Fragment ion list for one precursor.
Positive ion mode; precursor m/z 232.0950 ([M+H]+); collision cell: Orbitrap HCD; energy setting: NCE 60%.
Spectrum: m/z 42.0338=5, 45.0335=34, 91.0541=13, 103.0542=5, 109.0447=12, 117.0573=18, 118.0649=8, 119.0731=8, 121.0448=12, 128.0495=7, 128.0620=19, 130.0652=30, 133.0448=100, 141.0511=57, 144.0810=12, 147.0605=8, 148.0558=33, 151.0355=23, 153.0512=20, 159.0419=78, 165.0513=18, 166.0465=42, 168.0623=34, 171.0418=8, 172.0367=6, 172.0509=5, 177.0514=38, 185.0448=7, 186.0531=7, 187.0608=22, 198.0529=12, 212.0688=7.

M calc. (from [M+H]+): 232.0950 - 1.0073 = 231.0877 Da
6 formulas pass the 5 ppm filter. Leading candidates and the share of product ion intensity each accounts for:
C6H10FN7O2 -1.2 ppm, 27%
C11H12F3NO +2.7 ppm, 50%
C7H14N5O2P -3.4 ppm, 16%
C9H9N7O +3.7 ppm, 37%
C8H14ClN5O -4.2 ppm, 9%
m/z 109.0447 fits C11H12F3NO (as C7H6F+) and rules out C9H9N7O.
In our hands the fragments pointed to C11H12F3NO: +2.7 ppm, RDBE 5.
Reading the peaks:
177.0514 C11H7F2+, loss of FH6NO
166.0465 C9H6F2N+, loss of C2H7FO
159.0419 C8H6F3+, loss of C3H7NO
141.0511 C8H7F2+, loss of C3H6FNO
133.0448 C9H6F+, loss of C2H7F2NO
These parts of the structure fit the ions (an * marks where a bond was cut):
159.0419 *C(*)c1cccc(C(F)(F)F)c1
Conclusion: Flumexadol, C11H12F3NO, FC(F)(F)c1cccc(C2CNCCO2)c1.
